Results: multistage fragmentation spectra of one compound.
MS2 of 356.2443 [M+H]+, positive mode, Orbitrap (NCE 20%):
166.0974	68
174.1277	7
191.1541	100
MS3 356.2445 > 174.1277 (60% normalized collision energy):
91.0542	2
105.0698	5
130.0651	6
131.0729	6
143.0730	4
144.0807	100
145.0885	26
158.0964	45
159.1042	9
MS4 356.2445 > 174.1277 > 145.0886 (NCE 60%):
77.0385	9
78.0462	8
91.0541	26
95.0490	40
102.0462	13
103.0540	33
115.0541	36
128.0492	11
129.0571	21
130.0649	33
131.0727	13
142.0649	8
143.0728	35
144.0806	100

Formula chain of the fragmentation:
C20H30N5O+ -(C8H14N4O)-> C12H16N+ -(C2H5)-> C10H11N+
Anyone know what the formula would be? C20H29N5O
Structure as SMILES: c1cccc2c1CN(C(=O)Nc1cc(CCC)nn1C)C(CC)CN2C
